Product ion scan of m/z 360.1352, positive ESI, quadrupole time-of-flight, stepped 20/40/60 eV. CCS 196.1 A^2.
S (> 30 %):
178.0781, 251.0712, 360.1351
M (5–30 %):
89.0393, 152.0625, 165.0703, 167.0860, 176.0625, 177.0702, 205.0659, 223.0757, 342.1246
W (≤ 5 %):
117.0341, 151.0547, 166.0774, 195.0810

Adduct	[M+H]+
Neutral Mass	359.1270
Formula	C21H17N3O3
Neutral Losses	H2O (water) to 342.1246
Smiles	O=C(NCc1ncccn1)c1ccc2c(c1)CC(c1ccccc1)OC2=O
